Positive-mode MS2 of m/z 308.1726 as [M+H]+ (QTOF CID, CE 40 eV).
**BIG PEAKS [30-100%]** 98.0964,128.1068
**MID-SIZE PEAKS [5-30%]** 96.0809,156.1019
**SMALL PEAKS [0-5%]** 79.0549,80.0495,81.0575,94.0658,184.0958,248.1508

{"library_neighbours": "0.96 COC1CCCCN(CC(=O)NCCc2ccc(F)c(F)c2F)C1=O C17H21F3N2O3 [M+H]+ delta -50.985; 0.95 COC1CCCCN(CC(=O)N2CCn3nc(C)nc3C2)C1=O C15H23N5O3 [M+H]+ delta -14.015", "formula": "C14H21N5O3", "fragments": "184.0958 C9H14NO3+, 156.1019 C8H14NO2+, 128.1068 C7H14NO+, 98.0964 C6H12N+, 96.0809 C6H10N+", "smiles": "COC1CCCCN(CC(=O)N2CCn3ncnc3C2)C1=O"}
